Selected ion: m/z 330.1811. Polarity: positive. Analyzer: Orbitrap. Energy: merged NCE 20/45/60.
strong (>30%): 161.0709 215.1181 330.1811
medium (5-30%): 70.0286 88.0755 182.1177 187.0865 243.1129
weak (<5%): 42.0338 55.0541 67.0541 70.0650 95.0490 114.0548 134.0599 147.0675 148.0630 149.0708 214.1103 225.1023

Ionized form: [M+H]+
Computed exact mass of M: 329.1739
Parent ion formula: C18H24N3O3+
Formula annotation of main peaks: 243.1129 C14H15N2O2+; 215.1181 C13H15N2O+; 187.0865 C11H11N2O+; 182.1177 C10H16NO2+; 161.0709 C9H9N2O+; 114.0548 C5H8NO2+; 88.0755 C4H10NO+; 70.0286 C3H4NO+
What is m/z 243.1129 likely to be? C14H15N2O2+
Loss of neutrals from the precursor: C4H9NO (morpholine) to 243.1129
Write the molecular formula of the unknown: C18H23N3O3
What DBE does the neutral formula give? 9
Detected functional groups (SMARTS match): amide; aniline nitrogen; benzene ring; piperidine; morpholine
Tentative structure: Cc1ccc2oc(N3CCC(C(=O)N4CCOCC4)CC3)nc2c1
